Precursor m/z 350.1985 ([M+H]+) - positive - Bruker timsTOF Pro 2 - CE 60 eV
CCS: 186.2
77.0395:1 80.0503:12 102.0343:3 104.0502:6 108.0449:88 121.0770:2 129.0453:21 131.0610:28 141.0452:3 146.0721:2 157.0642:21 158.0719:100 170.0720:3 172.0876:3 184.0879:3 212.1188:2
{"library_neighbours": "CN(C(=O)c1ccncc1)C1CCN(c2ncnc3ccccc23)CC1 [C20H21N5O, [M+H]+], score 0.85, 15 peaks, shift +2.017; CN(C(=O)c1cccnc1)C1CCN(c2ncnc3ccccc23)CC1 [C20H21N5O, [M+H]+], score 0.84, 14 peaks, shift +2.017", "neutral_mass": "349.1903", "formula": "C20H23N5O", "groups": "amide, benzene ring, piperidine, pyrimidine", "smiles": "CN(C(=O)c1cccn1C)C1CCN(c2ncnc3ccccc23)CC1"}
